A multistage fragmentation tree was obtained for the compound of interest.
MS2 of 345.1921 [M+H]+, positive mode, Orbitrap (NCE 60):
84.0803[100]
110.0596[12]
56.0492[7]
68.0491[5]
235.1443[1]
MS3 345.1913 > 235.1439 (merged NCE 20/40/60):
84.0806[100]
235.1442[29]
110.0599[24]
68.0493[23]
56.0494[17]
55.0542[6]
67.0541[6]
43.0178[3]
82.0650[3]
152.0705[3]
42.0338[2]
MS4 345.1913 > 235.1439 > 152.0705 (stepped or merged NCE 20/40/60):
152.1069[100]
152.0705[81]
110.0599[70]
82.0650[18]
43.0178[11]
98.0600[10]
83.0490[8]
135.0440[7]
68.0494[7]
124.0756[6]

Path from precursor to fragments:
C18H25N4O3+ -(C5H6N2O)-> C13H19N2O2+ -(C5H9N)-> C8H10NO2+
1. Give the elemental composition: C18H24N4O3
2. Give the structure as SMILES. Cc1ccc(OC2CCCN(C(=O)CCc3c(C)noc3C)C2)nn1
